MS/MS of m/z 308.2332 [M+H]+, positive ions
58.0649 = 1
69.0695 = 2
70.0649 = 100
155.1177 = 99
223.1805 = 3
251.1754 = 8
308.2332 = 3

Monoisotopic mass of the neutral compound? 307.2260
Formulas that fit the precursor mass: C17H29N3O2 (-0.2 ppm), C10H29N9S (-2.4 ppm), C12H30ClN7 (+2.6 ppm), C14H30FN3O3 (-3.9 ppm), C10H26FN9O (+4.8 ppm)
Molecular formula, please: C17H29N3O2
Which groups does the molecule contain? amide; urea; pyrrolidine
Suggested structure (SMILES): CC(NC(=O)N1CCCC1C(=O)NC1CC1)C1CCCCC1
MS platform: Orbitrap ID-X
Collision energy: stepped or merged NCE 15/20/60
